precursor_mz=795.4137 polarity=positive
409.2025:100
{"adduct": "[2M+Na]+", "neutral_mass": "386.2118", "formula": "C21H27FN4O2", "rdbe": "10", "instrument": "Bruker timsTOF Pro 2", "collision_energy": "60 eV", "ccs": "276.4"}
